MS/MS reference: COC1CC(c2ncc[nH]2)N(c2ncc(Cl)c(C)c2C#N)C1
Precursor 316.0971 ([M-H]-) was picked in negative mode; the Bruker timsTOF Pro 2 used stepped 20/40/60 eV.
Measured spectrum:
105.0463 42 C6H5N2-
166.0181 100 C7H5ClN3-
216.0327 7 C11H7ClN3-
248.0941 25 C14H10N5-
284.0711 49 C14H11ClN5-
316.0938 2
Collision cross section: 172.9
